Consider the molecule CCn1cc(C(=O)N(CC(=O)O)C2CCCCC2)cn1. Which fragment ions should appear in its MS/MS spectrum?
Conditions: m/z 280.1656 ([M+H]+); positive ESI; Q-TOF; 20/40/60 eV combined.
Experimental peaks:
mz,intensity,formula
123.056,999,C6H7N2O+
95.025,633,C4H3N2O+
112.113,73,C7H14N+
Ion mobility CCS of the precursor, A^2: 165.2
